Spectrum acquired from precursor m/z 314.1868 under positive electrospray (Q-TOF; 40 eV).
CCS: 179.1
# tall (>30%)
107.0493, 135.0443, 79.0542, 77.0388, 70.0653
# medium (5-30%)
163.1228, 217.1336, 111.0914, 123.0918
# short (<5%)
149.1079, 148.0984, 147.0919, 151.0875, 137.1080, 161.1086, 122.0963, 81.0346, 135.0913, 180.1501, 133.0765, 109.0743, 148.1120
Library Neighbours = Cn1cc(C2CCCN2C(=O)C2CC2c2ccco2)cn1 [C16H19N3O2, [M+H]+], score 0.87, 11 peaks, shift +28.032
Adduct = [M+H]+
Candidate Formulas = C11H23N9S (-0.6 ppm), C18H23N3O2 (+1.6 ppm), C16H28NO3P (-3.7 ppm); 26 CHNOPSFCl formulas within 10 ppm
Formula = C18H23N3O2
Precursor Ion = C18H24N3O2+
Smiles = c1ccc(C2CC2C(=O)N2CCCC2c2c(C)nn(C)c2C)o1
